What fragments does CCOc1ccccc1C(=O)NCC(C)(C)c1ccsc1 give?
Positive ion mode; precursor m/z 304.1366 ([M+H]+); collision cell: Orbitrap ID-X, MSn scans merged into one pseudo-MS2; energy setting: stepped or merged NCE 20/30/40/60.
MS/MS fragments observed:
(65.038) 0.48,
(95.049) 0.16,
(97.010) 0.13,
(103.054) 0.11,
(121.028) 0.35,
(121.065) 0.40,
(149.059) 1.00,
(304.136) 0.18
